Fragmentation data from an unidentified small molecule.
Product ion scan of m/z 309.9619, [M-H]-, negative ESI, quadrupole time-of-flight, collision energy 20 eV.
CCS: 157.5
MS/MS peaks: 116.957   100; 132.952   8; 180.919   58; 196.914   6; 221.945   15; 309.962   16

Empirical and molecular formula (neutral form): C9H10ClNO5S2
Q: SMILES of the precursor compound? O=C(O)C1COCCN1S(=O)(=O)c1sccc1Cl
